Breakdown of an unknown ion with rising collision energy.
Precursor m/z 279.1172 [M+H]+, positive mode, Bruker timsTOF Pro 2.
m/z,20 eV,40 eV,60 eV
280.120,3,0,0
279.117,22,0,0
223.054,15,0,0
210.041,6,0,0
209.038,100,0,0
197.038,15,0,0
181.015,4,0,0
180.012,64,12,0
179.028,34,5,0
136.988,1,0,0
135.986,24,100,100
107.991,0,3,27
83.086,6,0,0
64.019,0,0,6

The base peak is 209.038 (C9H9N2O2S+) when the collision energy is low and 135.986 (C6H2NOS+) when it is high.
FORMULA: C14H18N2O2S
SMILES: CC(C)(C)C1CN(C(=O)c2cscc2C#N)CCO1
